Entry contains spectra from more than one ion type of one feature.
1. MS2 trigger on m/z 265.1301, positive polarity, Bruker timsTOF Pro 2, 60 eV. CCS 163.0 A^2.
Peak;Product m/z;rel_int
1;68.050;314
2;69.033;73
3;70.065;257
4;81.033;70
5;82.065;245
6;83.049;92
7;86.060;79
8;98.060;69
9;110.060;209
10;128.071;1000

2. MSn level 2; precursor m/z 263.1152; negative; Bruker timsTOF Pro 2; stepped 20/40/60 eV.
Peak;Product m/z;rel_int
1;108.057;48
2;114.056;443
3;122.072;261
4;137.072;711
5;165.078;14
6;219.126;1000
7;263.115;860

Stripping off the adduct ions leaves 264.1228 from 265.1301 as [M+H]+, 264.1225 from 263.1152 as [M-H]-.
1. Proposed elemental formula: C12H16N4O3
2. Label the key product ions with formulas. from the [M-H]- precursor, 219.126 C11H15N4O-, 122.072 C6H8N3-, 114.056 C5H8NO2-, 108.057 C5H6N3-
3. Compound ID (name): 1-[2-(4-cyclopropyl-1H-1,2,3-triazol-1-yl)acetyl]pyrrolidine-3-carboxylic acid
4. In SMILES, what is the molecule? O=C(O)C1CCN(C(=O)Cn2cc(C3CC3)nn2)C1
